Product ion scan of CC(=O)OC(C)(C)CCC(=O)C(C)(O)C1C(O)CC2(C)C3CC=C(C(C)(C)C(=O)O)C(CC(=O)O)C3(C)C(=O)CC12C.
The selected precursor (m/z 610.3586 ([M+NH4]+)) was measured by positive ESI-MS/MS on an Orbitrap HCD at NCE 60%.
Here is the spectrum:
69.0696 26
81.0696 11
93.0696 12
95.0852 44
97.1009 15
105.0696 19
107.0853 24
113.0959 50
119.0853 24
121.1010 13
123.0803 13
133.1010 17
145.1009 16
147.1167 14
149.0961 13
159.1169 11
163.1118 12
171.1169 13
175.1119 100
223.1484 12
